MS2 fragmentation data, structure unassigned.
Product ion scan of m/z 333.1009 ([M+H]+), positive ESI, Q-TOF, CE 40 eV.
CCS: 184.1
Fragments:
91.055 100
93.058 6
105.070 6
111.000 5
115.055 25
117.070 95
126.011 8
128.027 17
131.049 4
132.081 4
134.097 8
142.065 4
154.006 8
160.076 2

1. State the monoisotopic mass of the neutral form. 332.0928
2. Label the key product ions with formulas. 117.070 C9H9+; 115.055 C9H7+; 91.055 C7H7+
3. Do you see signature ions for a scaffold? 91.055 = benzyl/tropylium
4. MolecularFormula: C17H17ClN2O3
5. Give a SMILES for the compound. O=C(Nc1cccc(Cl)c1)C(=O)NC(CO)Cc1ccccc1
6. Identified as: N'-(3-chlorophenyl)-N-[(2R)-1-hydroxy-3-phenylpropan-2-yl]ethanediamide
